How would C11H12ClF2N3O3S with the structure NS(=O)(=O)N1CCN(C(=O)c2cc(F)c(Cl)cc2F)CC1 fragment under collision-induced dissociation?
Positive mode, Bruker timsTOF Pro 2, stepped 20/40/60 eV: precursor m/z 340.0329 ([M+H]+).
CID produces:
dominant (above 30% of base peak): 174.976 [C7H2ClF2O+] / 261.061 [C11H12ClF2N2O+]
intermediate (5-30%): 96.984 / 146.981 [C6H2ClF2+] / 218.018
minor (below 5%): 112.012 / 340.033 [C11H13ClF2N3O3S+]
